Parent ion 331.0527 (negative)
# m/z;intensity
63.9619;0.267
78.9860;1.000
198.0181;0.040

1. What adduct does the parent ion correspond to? [M-H]-
2. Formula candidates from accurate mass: C13H17ClN2O4S (+0.7 ppm), C16H14Cl2N4 (+1.3 ppm), C17H8F4N2O (+8.1 ppm); 100 CHNOPSFCl formulas within 10 ppm
3. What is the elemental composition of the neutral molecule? C13H17ClN2O4S
4. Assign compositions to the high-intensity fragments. 78.9860 CH3O2S-; 63.9619 O2S-
5. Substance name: 1-[(5-chloro-2-methoxyphenyl)methyl]-3-(1,1-dioxo-1lambda6-thiolan-3-yl)urea
6. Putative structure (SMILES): COc1ccc(Cl)cc1CNC(=O)NC1CCS(=O)(=O)C1
7. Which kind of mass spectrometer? Bruker timsTOF Pro 2
8. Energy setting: 40 eV
9. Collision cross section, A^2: 175.8
